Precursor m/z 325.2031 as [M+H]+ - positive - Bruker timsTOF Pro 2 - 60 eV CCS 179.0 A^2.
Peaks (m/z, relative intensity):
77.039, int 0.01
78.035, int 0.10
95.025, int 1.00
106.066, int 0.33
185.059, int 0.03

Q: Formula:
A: C19H24N4O
Q: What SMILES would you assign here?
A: CC(c1ccccn1)N(C(=O)c1ccnn1C1CCCC1)C1CC1
Q: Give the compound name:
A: 1-cyclopentyl-N-cyclopropyl-N-[1-(pyridin-2-yl)ethyl]-1H-pyrazole-5-carboxamide
